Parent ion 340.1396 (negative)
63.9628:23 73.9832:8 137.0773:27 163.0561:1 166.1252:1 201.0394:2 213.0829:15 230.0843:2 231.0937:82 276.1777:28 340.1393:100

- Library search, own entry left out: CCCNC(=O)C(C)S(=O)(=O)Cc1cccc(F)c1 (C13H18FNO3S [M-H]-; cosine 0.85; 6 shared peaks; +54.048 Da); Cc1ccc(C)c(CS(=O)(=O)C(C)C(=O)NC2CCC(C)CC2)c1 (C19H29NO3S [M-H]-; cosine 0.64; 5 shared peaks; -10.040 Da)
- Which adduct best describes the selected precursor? [M-H]-
- Elemental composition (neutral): C17H24FNO3S
- Major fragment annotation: 231.0937 C10H17NO3S-; 213.0829 C10H15NO2S-; 73.9832 C2H2OS-; 63.9628 O2S-
- Total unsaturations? 6
- Elucidated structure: c1cc(CS(=O)(=O)C(C)C(=O)NCC2CCCCC2)ccc1F
- Compound: N-(cyclohexylmethyl)-2-[(4-fluorophenyl)methanesulfonyl]propanamide
- Instrument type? Bruker timsTOF Pro 2
- Energy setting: 20/40/60 eV combined
- Collision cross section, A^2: 180.2
